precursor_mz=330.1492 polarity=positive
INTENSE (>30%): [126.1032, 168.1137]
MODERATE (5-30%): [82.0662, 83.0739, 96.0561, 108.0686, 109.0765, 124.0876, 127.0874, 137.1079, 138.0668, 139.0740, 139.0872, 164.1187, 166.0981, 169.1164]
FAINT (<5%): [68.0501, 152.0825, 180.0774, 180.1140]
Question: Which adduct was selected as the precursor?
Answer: [M+H]+
Question: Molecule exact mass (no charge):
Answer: 329.1409
Question: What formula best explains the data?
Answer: C14H23N3O4S
Question: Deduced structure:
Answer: Cc1nc(C2CCCN(C(=O)C(C)S(=O)(=O)C(C)C)C2)no1
Question: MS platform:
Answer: Bruker timsTOF Pro 2
Question: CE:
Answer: 40 eV
Question: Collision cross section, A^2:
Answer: 165.9
